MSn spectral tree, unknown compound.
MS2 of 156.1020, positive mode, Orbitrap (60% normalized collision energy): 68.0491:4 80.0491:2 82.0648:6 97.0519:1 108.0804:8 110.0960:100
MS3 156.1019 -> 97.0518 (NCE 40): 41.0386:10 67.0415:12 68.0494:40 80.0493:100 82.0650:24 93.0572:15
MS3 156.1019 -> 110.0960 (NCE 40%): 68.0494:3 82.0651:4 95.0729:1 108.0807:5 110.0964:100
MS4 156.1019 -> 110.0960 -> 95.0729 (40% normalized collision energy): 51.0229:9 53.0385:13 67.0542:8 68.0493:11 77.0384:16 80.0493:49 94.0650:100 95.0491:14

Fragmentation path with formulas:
C8H14NO2+ -(C3H7O)-> C5H7NO+
C8H14NO2+ -(CH2O2)-> C7H12N+ -(CH3)-> C6H9N+
1. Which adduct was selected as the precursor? [M+H]+
2. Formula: C8H13NO2
3. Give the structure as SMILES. O=C(O)C12CCCN1CCC2
